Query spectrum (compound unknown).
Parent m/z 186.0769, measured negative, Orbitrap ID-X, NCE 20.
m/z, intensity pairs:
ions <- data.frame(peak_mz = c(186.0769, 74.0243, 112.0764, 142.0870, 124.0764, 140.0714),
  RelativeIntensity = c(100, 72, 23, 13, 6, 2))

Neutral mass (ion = [M-H]-): 186.0769 + 1.0073 = 187.0842 Da.
A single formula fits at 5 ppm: C8H13NO4 (-1.5 ppm; RDBE 3).
Product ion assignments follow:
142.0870 C7H12NO2-, loss of carbon dioxide (CO2)
124.0764 C7H10NO-, loss of CH2O3
112.0764 C6H10NO-, loss of C2H2O3
74.0243 C2H4NO2-, loss of C6H8O2; glycinate
Substructure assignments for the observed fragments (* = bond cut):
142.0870 *CNC(=O)C1CCOCC1
74.0243 *NCC(=O)O
Hence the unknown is O=C(O)CNC(=O)C1CCOCC1, corresponding to C8H13NO4.
